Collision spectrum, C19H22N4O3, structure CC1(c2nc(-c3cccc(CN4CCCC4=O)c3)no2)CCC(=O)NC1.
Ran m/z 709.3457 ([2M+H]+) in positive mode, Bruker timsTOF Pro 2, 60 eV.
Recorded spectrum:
270.125, 100 "C15H16N3O2+" | 355.178, 83 "C19H23N4O3+" | 216.116, 17 | 288.134, 7
CCS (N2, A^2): 248.8
